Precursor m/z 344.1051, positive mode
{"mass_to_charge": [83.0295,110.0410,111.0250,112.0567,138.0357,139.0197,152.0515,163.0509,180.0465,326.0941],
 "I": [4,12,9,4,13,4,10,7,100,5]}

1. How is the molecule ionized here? [M+H]+
2. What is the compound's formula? C17H14FN3O4
3. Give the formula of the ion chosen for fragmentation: C17H15FN3O4+
4. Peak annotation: 180.0465 C9H7FNO2+, 138.0357 C7H5FNO+, 110.0410 C6H5FN+
5. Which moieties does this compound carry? amide; benzene ring; aryl fluoride
6. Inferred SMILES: CC(=O)Nc1ccc(F)c(C(=O)Nc2ccc3c(c2)oc(=O)n3C)c1
7. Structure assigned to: 5-acetamido-2-fluoro-N-(3-methyl-2-oxo-2,3-dihydro-1,3-benzoxazol-6-yl)benzamide
8. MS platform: Bruker timsTOF Pro 2
9. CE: 40 eV
10. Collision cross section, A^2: 183.8
